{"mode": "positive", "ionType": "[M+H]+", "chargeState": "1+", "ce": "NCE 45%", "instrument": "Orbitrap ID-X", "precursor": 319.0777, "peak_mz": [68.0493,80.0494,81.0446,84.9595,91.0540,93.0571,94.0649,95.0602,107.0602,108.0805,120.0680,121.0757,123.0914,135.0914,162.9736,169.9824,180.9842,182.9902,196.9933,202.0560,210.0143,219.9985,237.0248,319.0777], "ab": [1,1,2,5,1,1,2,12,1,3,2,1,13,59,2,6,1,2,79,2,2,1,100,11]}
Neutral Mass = 318.0706
Formula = C15H15ClN4S
Fragments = 237.0248 C11H10ClN2S+, 196.9933 C8H6ClN2S+, 169.9824 C7H5ClNS+, 135.0914 C8H11N2+, 123.0914 C7H11N2+, 95.0602 C5H7N2+
Rdbe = 10
Groups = benzene ring, pyrazole, thiazole, aryl chloride
Smiles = Cc1cnn(CC2CN(c3nc4c(Cl)cccc4s3)C2)c1
